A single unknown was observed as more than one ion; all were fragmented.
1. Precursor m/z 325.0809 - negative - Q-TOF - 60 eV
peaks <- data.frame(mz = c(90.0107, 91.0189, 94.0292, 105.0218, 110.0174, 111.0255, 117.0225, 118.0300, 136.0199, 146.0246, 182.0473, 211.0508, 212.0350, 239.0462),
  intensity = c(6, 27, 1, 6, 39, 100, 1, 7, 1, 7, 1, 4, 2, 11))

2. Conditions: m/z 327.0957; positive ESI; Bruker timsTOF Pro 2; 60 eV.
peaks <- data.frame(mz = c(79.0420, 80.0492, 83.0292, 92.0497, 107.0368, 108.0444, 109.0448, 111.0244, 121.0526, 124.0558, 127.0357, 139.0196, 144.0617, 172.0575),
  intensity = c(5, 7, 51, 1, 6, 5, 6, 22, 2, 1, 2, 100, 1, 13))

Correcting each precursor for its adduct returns 326.0882 from 325.0809 as [M-H]-, 326.0884 from 327.0957 as [M+H]+.
Empirical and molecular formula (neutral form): C15H13F3N2O3. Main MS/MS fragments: from the [M+H]+ precursor, 111.0244 C6H4FO+, 109.0448 C7H6F+, 107.0368 C6H5NO+, 83.0292 C5H4F+, 80.0492 C5H6N+. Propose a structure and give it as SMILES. O=C(NCc1cccc(OCC(F)F)n1)c1ccc(O)cc1F.
